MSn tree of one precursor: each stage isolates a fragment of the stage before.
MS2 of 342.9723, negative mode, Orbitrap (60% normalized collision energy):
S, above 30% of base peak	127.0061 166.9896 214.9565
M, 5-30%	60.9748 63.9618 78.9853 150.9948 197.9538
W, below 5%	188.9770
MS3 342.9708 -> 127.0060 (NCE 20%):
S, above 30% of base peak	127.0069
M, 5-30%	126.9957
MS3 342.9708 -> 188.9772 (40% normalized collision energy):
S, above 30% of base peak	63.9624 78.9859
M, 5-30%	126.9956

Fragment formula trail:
C13H9Cl2N2O3S- -(C8H5ClO3S)-> C5H4ClN2-
ADDUCT: [M-H]-
FORMULA: C13H10Cl2N2O3S
SMILES: O=S(=O)(CC(=O)Nc1ccc(Cl)cn1)c1ccc(Cl)cc1
NAME: 2-[(4-chlorophenyl)sulfonyl]-N-(5-chloro-2-pyridinyl)acetamide
